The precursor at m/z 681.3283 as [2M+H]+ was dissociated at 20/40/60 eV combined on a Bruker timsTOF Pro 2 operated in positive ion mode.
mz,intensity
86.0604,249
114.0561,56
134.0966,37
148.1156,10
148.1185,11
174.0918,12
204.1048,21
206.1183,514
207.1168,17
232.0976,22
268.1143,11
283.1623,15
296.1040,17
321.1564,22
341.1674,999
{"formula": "C17H22F2N2O3", "fragments": "341.1674 C17H23F2N2O3+; 134.0966 C9H12N+; 114.0561 C5H8NO2+; 86.0604 C4H8NO+", "smiles": "CCN1C(=O)COC(C(=O)NCCC(C)(F)F)C1c1ccccc1"}
